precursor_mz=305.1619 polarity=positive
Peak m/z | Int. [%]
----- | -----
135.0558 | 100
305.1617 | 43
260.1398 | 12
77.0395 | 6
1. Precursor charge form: [M+H]+
2. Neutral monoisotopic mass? 304.1535
3. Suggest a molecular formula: C15H20N4O3
4. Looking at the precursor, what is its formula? C15H21N4O3+
5. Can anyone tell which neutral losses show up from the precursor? CH3NO (formamide (or NH3 + CO)) to 260.1398
6. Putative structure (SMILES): NC(=O)C12CCOCC1CN(C(=O)c1cc3n(n1)CCC3)C2
7. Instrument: Bruker timsTOF Pro 2
8. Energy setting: 20/40/60 eV combined
9. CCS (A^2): 171.3
